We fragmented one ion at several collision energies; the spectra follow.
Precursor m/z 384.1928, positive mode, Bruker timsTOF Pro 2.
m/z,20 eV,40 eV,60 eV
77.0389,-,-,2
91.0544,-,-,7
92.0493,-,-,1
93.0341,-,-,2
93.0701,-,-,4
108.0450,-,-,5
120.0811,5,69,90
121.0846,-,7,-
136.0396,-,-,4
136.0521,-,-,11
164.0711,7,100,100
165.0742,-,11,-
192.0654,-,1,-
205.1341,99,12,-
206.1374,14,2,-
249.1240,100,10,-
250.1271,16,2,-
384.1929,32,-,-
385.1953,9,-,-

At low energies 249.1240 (C13H17N2O3+) dominates the spectrum; 164.0711 (C9H10NO2+) does so at high energies.
Q: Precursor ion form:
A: [M+H]+
Q: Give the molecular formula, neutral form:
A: C21H25N3O4
Q: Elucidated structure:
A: CCN(CC(=O)Nc1ccc(C)cc1)CC(=O)Nc1ccc2c(c1)OCCO2
